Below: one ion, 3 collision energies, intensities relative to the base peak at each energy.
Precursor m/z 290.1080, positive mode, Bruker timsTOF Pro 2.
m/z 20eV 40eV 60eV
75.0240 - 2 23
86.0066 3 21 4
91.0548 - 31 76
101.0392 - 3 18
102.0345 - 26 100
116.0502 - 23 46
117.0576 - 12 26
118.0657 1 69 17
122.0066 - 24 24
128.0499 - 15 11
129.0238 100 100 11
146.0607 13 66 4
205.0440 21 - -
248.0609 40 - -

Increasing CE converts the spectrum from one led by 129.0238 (C3H5N4S+) to one led by 102.0345 (C7H4N+).
ADDUCT	[M+H]+
FORMULA	C13H15N5OS
SMILES	CC(C)n1nnnc1SCCOc1cccc(C#N)c1
